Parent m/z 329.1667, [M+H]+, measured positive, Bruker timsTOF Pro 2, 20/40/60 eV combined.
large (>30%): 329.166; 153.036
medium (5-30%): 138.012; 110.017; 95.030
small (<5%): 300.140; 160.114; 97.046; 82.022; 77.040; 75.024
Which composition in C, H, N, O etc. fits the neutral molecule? C19H21FN2O2
Which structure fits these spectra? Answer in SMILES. COc1ccc(F)cc1C(=O)N1CC(CN)C(c2ccccc2)C1
